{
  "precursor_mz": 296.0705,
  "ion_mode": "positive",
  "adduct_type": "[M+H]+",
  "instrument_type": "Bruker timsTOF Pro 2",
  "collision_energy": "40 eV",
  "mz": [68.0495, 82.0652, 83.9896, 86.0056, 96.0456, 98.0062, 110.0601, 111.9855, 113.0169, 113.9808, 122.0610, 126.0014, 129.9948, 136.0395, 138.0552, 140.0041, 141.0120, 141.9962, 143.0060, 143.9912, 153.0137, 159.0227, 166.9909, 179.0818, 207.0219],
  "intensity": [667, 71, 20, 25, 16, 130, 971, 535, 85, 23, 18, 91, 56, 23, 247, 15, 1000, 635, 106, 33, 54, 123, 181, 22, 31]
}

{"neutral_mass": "295.0627", "precursor_ion": "C12H14N3O4S+", "fragments": "166.9909 C6H3N2O2S+; 141.9962 C5H4NO2S+; 141.0120 C5H5N2OS+; 138.0552 C7H8NO2+; 111.9855 C4H2NOS+; 110.0601 C6H8NO+; 98.0062 C4H4NS+; 68.0495 C4H6N+", "formula": "C12H13N3O4S", "smiles": "c1sc(CNC(=O)Cc2c(C)noc2C)nc1C(=O)O"}
